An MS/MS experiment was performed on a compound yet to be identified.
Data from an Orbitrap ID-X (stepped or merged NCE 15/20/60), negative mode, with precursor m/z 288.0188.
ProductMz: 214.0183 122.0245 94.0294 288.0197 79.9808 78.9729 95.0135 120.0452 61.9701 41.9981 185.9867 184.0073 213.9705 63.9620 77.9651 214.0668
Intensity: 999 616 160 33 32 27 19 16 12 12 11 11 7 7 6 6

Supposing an [M-H]- ion, M works out to 288.0188 + 1.0073 = 289.0261 Da.
Tolerance 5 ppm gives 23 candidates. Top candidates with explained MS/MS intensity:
C7H11F3N3O2PS -0.3 ppm, 99%
C8H5F2N5O5 +0.7 ppm, 94%
C10H11NO7S +1.6 ppm, 99%
C12H8N3O4P +2.9 ppm, 95%
C12H13Cl2NO3 -4.1 ppm, 95%
Tie-break: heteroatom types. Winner C10H11NO7S (+1.6 ppm, RDBE 6); runner-up C7H11F3N3O2PS needs more element kinds.
Consistent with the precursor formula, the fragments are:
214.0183 C8H8NO4S-, loss of C2H2O3
79.9808 H2NO2S-, loss of C10H8O5
Explained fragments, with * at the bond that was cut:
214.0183 *NS(=O)(=O)c1ccc2c(c1)OCCO2
79.9808 *NS(*)(=O)=O
Verdict: O=C(O)CONS(=O)(=O)c1ccc2c(c1)OCCO2 (formula C10H11NO7S).
